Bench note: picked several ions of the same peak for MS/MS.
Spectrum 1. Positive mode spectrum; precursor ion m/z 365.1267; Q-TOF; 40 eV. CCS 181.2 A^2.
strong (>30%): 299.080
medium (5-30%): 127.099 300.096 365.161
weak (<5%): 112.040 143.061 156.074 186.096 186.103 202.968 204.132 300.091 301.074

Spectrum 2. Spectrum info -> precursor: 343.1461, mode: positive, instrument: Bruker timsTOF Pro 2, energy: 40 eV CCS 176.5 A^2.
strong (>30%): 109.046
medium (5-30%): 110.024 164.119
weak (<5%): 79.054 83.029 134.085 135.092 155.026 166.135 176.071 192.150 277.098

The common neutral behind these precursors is 342.1375 from 365.1267 as [M+Na]+, 342.1388 from 343.1461 as [M+H]+.
Q: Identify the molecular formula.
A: C19H19FN2O3
Q: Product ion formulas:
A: from the [M+H]+ precursor, 110.024 C5H4NO2+, 109.046 C7H6F+
Q: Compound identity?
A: 2-{3,5-dioxo-4-azatricyclo[5.2.1.0,2,6]dec-8-en-4-yl}-N-[(3-fluorophenyl)methyl]-N-methylacetamide
Q: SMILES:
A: CN(Cc1cccc(F)c1)C(=O)CN1C(=O)C2C3C=CC(C3)C2C1=O
